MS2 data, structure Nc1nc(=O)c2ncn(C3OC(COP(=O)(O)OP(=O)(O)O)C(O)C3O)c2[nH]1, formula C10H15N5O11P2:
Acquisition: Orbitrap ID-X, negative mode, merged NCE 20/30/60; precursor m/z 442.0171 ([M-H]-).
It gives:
Big peaks, >30%: 442.015, 158.925, 150.042, 78.959
Mid-size peaks, 5-30%: 424.005, 344.038, 133.015
Small peaks, <5%: 272.956
